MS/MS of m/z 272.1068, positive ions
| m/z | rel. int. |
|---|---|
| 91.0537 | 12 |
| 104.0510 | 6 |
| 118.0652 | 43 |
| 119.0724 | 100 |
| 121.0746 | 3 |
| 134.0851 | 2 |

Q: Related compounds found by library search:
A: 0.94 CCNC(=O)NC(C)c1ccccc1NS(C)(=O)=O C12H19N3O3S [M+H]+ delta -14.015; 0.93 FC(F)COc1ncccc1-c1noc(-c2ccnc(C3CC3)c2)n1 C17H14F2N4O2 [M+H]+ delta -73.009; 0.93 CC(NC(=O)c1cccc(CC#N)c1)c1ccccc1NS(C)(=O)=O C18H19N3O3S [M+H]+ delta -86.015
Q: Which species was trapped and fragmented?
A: [M+H]+
Q: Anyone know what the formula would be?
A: C11H17N3O3S
Q: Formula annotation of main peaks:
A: 118.0652 C8H8N+, 91.0537 C7H7+
Q: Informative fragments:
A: 91.0537 = benzyl/tropylium
Q: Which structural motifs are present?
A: aniline nitrogen, sulfonamide, urea, benzene ring
Q: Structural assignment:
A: CNC(=O)NC(C)c1ccccc1NS(C)(=O)=O
Q: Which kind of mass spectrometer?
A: Bruker timsTOF Pro 2
Q: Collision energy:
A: 40 eV
Q: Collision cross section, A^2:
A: 158.0
